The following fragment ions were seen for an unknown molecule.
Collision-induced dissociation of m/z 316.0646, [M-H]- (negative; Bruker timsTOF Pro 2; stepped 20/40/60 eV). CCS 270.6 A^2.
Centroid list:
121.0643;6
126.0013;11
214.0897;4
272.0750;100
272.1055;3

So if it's [M-H]-, the molecule itself is 316.0646 + 1.0073 = 317.0719 Da.
Elemental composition C16H15NO4S (-1.0 ppm, RDBE 10), picked from 57 formulas within 10 ppm.
Fragment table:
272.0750 C15H14NO2S-, loss of carbon dioxide (CO2)
126.0013 C5H4NOS-, loss of C11H10O3
121.0643 C8H9O-, loss of C8H5NO3S
Portions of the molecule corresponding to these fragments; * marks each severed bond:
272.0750 *c1ccc(C(=O)NC(C)C2COc3ccccc32)s1
126.0013 *NC(=O)c1ccc(*)s1
121.0643 *C1COc2ccccc21
Thus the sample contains 5-{[1-(2,3-dihydro-1-benzofuran-3-yl)ethyl]carbamoyl}thiophene-2-carboxylic acid (C16H15NO4S), drawn as CC(NC(=O)c1ccc(C(=O)O)s1)C1COc2ccccc21.
